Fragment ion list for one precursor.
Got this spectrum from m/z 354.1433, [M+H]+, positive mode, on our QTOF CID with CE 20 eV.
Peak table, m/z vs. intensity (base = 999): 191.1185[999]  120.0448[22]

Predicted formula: C17H18F3N3O2. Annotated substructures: amide; pyridine; trifluoromethyl. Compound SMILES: Cc1ncccc1C(=O)NC(C)(C)COc1ccc(C(F)(F)F)cn1.
